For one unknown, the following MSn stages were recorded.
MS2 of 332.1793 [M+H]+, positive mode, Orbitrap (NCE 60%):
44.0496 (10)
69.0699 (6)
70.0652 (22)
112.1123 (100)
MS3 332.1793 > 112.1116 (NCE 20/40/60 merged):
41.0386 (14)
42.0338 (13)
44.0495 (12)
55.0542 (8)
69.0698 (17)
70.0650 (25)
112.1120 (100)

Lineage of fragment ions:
C18H26N3OS+ -(C11H12N2OS)-> C7H14N+
{"formula": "C18H25N3OS", "smiles": "CC1CCN(CC(=O)Nc2sc3c(c2C#N)C(C)CCC3)CC1"}
